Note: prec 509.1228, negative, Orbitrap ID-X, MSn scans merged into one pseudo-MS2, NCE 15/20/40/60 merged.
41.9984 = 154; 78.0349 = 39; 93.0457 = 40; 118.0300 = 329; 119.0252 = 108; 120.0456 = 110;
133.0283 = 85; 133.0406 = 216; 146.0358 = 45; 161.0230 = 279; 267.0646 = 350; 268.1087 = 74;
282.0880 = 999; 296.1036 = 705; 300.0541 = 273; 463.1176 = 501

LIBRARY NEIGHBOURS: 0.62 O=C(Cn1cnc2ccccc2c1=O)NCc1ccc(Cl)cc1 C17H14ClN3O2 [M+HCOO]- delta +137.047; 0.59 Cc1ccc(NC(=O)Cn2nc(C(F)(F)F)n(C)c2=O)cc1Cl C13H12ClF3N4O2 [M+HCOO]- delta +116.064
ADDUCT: [M+HCOO]-
FORMULA: C24H21ClN4O4
FRAGMENTS: 463.1176 C24H20ClN4O4-; 296.1036 C16H14N3O3-; 282.0880 C15H12N3O3-; 268.1087 C15H14N3O2-; 146.0358 C7H4N3O-; 41.9984 CNO-
GROUPS: amide; methoxy; benzene ring; pyridine; pyrimidine; aryl chloride
SMILES: COc1ccc(Cn2c(=O)c3ncccc3n(CC(=O)NCc3ccccc3Cl)c2=O)cc1
